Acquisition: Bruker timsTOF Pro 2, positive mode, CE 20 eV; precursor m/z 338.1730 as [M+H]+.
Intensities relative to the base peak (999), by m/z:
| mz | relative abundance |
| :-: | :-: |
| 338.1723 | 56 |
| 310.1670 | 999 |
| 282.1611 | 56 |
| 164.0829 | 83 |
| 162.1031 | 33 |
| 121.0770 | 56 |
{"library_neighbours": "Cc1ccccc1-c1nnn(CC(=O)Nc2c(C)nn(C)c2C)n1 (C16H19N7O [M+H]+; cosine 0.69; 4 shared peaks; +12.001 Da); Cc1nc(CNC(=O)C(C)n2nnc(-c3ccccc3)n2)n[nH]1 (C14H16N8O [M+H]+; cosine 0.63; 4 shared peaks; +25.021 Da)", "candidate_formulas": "C17H19N7O (+1.8 ppm), C9H20F5N7O (+2.3 ppm), C11H21F2N7O3 (-5.0 ppm), C16H26F3NOS (-8.9 ppm), C18H24FNO4 (-9.5 ppm); 39 CHNOPSFCl formulas within 10 ppm", "formula": "C17H19N7O", "fragments": "164.0829 C8H10N3O+, 162.1031 C9H12N3+, 121.0770 C7H9N2+", "smiles": "Cc1ccc(-c2nnn(CC(=O)NC3CCc4nccn4C3)n2)cc1", "name": "N-{5H,6H,7H,8H-imidazo[1,2-a]pyridin-6-yl}-2-[5-(4-methylphenyl)-2H-1,2,3,4-tetrazol-2-yl]acetamide"}
